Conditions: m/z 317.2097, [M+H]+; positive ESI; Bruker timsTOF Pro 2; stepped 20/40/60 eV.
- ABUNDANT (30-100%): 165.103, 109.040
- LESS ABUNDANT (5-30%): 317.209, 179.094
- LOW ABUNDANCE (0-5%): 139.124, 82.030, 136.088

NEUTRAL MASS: 316.2012
CANDIDATE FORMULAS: C15H29ClN4O (-1.8 ppm), C16H24N6O (+4.0 ppm), C20H28O3 (-4.5 ppm), C21H26F2 (+6.9 ppm); 16 CHNOPSFCl formulas within 10 ppm
FORMULA: C16H24N6O
PRECURSOR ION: C16H25N6O+
GROUPS: amide, pyrrolidine, pyrazole
SMILES: CCCCn1cc(C(=O)N2CCCC2c2n[nH]c(C)n2)c(C)n1
